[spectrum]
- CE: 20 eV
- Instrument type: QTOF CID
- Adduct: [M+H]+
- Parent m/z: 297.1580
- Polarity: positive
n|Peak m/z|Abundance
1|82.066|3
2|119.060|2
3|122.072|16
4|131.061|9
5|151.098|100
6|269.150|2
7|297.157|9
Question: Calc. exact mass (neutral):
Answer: 296.1498
Question: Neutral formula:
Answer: C14H16N8
Question: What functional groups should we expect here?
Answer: secondary amine; benzene ring
Question: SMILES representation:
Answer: c1ccc(-n2nnnc2CNC2CCc3ncnn3C2)cc1
